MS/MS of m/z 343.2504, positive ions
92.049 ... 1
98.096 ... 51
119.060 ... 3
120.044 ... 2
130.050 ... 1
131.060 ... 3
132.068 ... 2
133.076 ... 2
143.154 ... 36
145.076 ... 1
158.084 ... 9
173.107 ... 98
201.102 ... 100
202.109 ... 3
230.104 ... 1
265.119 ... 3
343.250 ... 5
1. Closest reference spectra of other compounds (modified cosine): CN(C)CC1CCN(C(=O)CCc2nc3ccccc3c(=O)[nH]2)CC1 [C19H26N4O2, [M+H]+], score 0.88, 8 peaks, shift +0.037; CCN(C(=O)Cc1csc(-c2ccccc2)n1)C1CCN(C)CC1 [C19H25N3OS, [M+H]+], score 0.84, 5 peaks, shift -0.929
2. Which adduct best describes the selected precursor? [M+H]+
3. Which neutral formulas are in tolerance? C17H31FN4O2 (+0.1 ppm), C12H32ClFN8 (+2.6 ppm), C20H30N4O (+3.4 ppm), C20H38S2 (+4.8 ppm); 9 CHNOPSFCl formulas within 5 ppm
4. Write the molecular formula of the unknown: C20H30N4O
5. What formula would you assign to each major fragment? 201.102 C12H13N2O+; 173.107 C11H13N2+; 98.096 C6H12N+
6. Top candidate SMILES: CN(C)CC1CCN(C(=O)C(C)(C)Cc2nc3ccccc3[nH]2)CC1
7. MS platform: Orbitrap ID-X
8. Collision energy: merged NCE 20/30/60
